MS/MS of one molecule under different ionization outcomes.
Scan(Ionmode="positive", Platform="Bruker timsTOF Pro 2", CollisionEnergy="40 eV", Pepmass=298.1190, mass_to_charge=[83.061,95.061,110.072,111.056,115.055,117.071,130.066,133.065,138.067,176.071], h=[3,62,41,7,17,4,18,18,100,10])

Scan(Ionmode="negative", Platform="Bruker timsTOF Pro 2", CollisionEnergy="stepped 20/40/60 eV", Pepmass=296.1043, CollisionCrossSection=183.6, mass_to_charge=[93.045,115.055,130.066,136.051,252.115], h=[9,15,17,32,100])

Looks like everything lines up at 297.1117 from 298.1190 as [M+H]+, 297.1116 from 296.1043 as [M-H]- neutral.
From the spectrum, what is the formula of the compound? C16H15N3O3. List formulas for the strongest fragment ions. from the [M+H]+ precursor, 138.067 C6H8N3O+; 133.065 C9H9O+; 130.066 C9H8N+; 110.072 C5H8N3+; 95.061 C5H7N2+. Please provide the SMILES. Cc1cc(C(=O)NC2CC(C(=O)O)c3ccccc32)ncn1.
